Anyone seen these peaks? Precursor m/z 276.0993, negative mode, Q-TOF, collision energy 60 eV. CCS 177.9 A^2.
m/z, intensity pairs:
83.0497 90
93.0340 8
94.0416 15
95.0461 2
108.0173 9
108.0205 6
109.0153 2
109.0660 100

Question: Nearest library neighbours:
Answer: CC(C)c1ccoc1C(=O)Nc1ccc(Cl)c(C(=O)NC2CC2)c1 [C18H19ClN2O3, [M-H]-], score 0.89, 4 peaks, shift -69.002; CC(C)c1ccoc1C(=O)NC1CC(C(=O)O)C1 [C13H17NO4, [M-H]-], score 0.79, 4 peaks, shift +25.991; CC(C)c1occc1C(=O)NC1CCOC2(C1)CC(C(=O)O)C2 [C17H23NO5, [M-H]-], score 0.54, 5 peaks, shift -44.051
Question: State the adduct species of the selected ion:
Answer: [M-H]-
Question: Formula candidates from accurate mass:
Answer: C13H15N3O4 (+1.2 ppm), C8H15F4N3O3 (+5.9 ppm), C13H18ClF2NO (+7.5 ppm), C13H15F4NO (-8.7 ppm); 21 CHNOPSFCl formulas within 10 ppm
Question: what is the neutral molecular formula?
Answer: C13H15N3O4
Question: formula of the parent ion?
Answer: C13H14N3O4-
Question: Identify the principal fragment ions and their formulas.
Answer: 109.0660 C7H9O-, 108.0205 C4H2N3O-, 94.0416 C4H4N3-, 93.0340 C6H5O-
Question: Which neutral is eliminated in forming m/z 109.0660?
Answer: C6H5N3O3
Question: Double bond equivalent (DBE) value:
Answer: 8
Question: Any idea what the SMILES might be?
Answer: CC(C)c1ccoc1C(=O)Nc1ccn(CC(=O)O)n1
